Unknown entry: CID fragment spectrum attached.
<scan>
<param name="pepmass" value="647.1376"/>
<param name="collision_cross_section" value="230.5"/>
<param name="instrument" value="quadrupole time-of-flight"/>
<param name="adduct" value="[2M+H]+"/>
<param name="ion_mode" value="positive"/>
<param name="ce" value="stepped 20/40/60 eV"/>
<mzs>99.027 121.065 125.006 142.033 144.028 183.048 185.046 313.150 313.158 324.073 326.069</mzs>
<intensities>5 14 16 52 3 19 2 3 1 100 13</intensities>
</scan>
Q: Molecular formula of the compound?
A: C15H17NO3S2
Q: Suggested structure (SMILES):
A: CC(NC(=O)c1ccc(C)s1)c1ccc(S(C)(=O)=O)cc1
Q: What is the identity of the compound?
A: N-[1-(4-methanesulfonylphenyl)ethyl]-5-methylthiophene-2-carboxamide
